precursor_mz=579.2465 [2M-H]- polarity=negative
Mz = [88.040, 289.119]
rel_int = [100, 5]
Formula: C15H18N2O4
Smiles: CC(NC(=O)Cc1ccc(N2CCCC2=O)cc1)C(=O)O
Instrument: Bruker timsTOF Pro 2
Collision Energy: 60 eV
Ccs: 226.3
